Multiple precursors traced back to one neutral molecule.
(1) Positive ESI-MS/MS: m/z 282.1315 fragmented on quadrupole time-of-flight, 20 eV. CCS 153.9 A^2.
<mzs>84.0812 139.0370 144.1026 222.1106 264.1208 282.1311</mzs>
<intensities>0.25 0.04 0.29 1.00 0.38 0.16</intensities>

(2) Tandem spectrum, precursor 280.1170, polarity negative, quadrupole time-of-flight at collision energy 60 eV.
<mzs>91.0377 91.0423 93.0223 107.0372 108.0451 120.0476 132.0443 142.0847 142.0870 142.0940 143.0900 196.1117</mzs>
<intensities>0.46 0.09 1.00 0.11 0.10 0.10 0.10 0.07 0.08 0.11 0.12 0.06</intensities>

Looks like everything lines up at 281.1242 from 282.1315 as [M+H]+; 281.1243 from 280.1170 as [M-H]- neutral.
FORMULA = C12H18F3NO3
FRAGMENTS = from the [M-H]- precursor, 132.0443 C8H6NO-; 108.0451 C6H6NO-; 107.0372 C6H5NO-; 93.0223 C5H3NO-; 91.0377 C4H5F2-
SMILES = C(C(=O)N1CCCCC1CC(=O)O)C(C)C(F)(F)F
